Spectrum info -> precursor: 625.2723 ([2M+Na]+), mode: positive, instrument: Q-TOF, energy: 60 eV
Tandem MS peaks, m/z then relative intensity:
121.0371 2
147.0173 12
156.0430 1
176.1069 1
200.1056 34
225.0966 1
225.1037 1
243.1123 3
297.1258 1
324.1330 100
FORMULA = C16H19N3O3
FRAGMENTS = 324.1330 C16H19N3NaO3+, 200.1056 C11H15NNaO+, 147.0173 C5H4N2NaO2+
SMILES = c1cc(OC)ccc1C1CCCN1C(=O)Nc1cc(C)on1
